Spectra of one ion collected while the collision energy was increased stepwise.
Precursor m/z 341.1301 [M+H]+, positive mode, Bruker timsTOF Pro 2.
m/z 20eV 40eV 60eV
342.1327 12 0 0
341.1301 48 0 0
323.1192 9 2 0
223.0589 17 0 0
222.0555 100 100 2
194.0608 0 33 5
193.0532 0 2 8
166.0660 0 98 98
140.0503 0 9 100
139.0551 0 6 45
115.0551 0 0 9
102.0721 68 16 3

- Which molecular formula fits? C19H17FN2O3
- Structure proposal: C1(F)CC(CO)N(C(=O)c2cccc(Oc3ccc(C#N)cc3)c2)C1
- Common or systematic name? 4-{3-[(2S,4S)-4-fluoro-2-(hydroxymethyl)pyrrolidine-1-carbonyl]phenoxy}benzonitrile
